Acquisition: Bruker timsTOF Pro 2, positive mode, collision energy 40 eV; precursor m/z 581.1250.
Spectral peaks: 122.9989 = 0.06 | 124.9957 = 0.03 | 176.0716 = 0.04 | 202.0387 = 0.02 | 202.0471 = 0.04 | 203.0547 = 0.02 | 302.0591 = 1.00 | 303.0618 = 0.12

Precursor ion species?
[2M+Na]+
Based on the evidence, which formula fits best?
C12H13N3O3S
Annotated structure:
COc1ccc(CNC(=O)Nc2nccs2)cc1O
